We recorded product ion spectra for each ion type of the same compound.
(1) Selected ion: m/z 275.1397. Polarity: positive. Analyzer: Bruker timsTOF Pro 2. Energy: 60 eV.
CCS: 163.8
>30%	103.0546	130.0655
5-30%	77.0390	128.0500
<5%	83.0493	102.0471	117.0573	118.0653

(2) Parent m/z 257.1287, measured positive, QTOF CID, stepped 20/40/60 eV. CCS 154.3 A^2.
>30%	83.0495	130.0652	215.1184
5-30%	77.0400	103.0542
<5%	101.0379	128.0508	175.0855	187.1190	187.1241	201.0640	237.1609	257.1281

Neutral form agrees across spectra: 274.1324 from 275.1397 as [M+H]+; 274.1320 from 257.1287 as [M+H-H2O]+.
{"formula": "C15H18N2O3", "fragments": "from the [M+H]+ precursor, 130.0655 C9H8N+; 128.0500 C9H6N+; 77.0390 C6H5+", "smiles": "CC(C)(CC(=O)O)NC(=O)Cn1ccc2ccccc21"}
